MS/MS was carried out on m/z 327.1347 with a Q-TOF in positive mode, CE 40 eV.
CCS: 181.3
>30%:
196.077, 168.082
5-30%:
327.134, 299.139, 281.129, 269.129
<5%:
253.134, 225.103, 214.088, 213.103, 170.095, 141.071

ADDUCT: [M+H]+
NEUTRAL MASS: 326.1267
PRECURSOR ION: C18H19N2O4+
FRAGMENTS: 299.139 C17H19N2O3+, 196.077 C13H10NO+, 168.082 C12H10N+
NEUTRAL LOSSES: CO (carbon monoxide) to 299.139
FORMULA: C18H18N2O4
RDBE: 11
GROUPS: carboxylic acid, amide, benzene ring, pyridine
SMILES: N(C(=O)c1ccc(-c2ccccc2)nc1C)C1CCOC1C(=O)O
